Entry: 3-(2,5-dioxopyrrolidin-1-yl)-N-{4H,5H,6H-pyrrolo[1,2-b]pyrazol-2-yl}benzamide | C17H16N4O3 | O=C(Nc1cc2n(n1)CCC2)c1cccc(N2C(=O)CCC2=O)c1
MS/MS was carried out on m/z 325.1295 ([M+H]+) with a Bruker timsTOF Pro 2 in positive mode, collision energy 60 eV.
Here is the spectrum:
132.0452 (100) = C8H6NO+; 104.0501 (82) = C7H6N+; 307.1186 (27) = C17H15N4O2+; 251.0921 (27) = C14H11N4O+; 174.0560 (20) = C10H8NO2+; 118.0658 (16) = C8H8N+; 146.0606 (16) = C9H8NO+; 202.0499 (13) = C11H8NO3+; 197.0946 (11); 77.0388 (11) = C6H5+; 91.0547 (10); 117.0573 (10) = C8H7N+; 224.1058 (9); 78.0338 (7) = C5H4N+; 105.0348 (5) = C7H5O+; 90.0341 (5) = C6H4N+; 279.1255 (5) = C16H15N4O+; 134.0712 (5) = C7H8N3+; 223.0625 (4) = C12H7N4O+; 202.0631 (4)
